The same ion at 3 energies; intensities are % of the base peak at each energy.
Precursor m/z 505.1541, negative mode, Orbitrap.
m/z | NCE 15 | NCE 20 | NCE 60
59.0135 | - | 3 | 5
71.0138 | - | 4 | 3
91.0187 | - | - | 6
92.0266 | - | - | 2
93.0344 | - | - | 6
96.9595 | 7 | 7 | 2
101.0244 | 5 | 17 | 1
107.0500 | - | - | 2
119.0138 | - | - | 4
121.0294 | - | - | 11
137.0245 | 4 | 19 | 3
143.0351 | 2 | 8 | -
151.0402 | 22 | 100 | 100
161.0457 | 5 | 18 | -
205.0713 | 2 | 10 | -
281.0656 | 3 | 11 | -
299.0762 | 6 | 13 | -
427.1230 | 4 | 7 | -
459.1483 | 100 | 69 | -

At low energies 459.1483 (C20H27O12-) dominates the spectrum; 151.0402 (C8H7O3-) does so at high energies.
{"adduct": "[M+HCOO]-", "formula": "C20H28O12", "smiles": "COC(=O)c1ccccc1OC1OC(CO)C(O)C(O)C1OC1OC(C)C(O)C(O)C1O"}
